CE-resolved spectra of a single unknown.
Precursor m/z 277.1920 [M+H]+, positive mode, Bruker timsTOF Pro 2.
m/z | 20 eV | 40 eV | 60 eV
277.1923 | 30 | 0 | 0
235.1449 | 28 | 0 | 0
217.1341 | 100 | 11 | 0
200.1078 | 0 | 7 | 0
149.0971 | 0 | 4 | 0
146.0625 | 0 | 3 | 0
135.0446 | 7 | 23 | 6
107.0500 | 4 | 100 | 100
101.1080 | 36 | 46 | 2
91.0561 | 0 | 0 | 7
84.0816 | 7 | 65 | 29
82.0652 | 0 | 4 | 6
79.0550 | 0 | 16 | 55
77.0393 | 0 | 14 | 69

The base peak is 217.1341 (C13H17N2O+) when the collision energy is low and 107.0500 (C7H7O+) when it is high.
What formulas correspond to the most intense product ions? 235.1449 C13H19N2O2+; 217.1341 C13H17N2O+; 135.0446 C8H7O2+; 107.0500 C7H7O+; 101.1080 C5H13N2+; 84.0816 C5H10N+; 79.0550 C6H7+; 77.0393 C6H5+
What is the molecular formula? C16H24N2O2
What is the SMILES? CC(C)Oc1ccccc1CC(=O)N1CCC(CN)C1
